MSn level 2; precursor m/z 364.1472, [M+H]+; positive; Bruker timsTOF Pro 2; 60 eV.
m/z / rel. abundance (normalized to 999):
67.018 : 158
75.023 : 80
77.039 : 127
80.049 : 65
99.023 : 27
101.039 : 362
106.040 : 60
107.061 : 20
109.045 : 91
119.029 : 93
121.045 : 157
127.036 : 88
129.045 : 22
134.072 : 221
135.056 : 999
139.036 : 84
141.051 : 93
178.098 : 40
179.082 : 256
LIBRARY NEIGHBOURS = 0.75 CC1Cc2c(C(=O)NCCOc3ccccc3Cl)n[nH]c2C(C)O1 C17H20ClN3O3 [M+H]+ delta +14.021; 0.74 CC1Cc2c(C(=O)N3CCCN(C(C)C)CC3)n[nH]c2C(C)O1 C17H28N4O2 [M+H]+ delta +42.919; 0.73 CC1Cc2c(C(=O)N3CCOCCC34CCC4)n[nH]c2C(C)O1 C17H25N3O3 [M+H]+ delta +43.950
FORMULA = C18H19F2N3O3
FRAGMENTS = 141.051 C8H7F2+; 134.072 C7H8N3+; 121.045 C8H6F+; 119.029 C8H4F+; 77.039 C6H5+
SMILES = CC1Cc2c(C(=O)NC3(c4c(F)cccc4F)COC3)n[nH]c2C(C)O1
